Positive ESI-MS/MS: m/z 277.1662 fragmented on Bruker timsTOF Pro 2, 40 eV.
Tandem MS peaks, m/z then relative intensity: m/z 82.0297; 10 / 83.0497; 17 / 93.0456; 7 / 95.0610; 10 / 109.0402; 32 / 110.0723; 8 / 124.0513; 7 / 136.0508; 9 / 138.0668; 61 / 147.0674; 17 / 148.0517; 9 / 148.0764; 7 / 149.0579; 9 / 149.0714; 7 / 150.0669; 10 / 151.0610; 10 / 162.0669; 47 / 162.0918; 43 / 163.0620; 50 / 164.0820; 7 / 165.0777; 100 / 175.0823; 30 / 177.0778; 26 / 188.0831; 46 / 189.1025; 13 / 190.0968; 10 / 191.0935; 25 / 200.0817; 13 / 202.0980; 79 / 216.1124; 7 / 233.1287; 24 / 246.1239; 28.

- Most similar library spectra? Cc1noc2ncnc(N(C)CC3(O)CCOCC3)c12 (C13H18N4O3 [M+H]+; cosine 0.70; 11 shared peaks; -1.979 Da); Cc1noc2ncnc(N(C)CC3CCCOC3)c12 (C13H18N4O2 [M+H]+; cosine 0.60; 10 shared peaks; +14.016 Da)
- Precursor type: [M+H]+
- Which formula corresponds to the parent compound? C14H20N4O2
- Canonical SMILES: Cc1noc2ncnc(N(C)CCC3CCOCC3)c12
- What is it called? N,3-dimethyl-N-[2-(oxan-4-yl)ethyl]-[1,2]oxazolo[5,4-d]pyrimidin-4-amine
